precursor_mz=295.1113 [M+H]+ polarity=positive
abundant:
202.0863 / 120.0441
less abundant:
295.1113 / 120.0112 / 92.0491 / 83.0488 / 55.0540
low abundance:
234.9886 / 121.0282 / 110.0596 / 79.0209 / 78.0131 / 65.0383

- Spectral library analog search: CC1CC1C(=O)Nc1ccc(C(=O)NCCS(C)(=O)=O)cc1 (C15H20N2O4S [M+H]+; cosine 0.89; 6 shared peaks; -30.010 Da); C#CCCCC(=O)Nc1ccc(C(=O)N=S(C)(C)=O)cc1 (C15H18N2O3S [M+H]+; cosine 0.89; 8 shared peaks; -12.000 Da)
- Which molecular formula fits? C14H18N2O3S
- 2D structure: O=C(Nc1ccc(C(=O)N=S(C)(C)=O)cc1)C1CC1C
- Which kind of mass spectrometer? Orbitrap ID-X
- Collision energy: stepped or merged NCE 20/30/60
